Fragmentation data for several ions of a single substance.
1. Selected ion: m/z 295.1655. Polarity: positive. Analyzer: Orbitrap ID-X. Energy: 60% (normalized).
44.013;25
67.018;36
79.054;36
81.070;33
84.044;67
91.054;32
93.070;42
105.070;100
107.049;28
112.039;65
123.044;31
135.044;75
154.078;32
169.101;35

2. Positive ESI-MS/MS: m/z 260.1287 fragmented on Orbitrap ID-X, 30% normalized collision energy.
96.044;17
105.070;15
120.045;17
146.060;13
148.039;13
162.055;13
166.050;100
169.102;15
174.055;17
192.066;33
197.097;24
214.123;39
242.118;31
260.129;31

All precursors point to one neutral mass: 277.1317 from 295.1655 as [M+NH4]+, 277.1320 from 260.1287 as [M+H-H2O]+.
- Which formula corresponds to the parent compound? C15H19NO4
- Fragment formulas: from the [M+NH4]+ precursor, 135.044 C8H7O2+; 112.039 C5H6NO2+; 105.070 C8H9+; 93.070 C7H9+; 84.044 C4H6NO+
- What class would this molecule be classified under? Prenol lipids / Terpene lactones
- Inferred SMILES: CC(=CC(=O)CC12C(=O)OC3(C)CCC1CC32)C(N)=O
- Exam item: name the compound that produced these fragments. Pinthunamide
